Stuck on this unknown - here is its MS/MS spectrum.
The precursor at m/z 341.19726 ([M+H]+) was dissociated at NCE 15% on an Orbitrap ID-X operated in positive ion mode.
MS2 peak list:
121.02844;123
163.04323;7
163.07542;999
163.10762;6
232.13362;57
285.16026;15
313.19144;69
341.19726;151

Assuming [M+H]+, what neutral mass results? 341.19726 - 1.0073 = 340.1900 Da.
Accurate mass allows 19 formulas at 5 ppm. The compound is C19H24N4O2 (+0.2 ppm, 10 rings plus double bonds).
Main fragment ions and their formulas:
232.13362 C14H18NO2+, loss of C5H7N3
163.07542 C10H11O2+, loss of C9H14N4
121.02844 C7H5O2+, loss of C12H20N4
Spectrum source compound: CC(C)Oc1ccc(C(=O)N2CCC(n3cc(C4CC4)nn3)C2)cc1, C19H24N4O2.
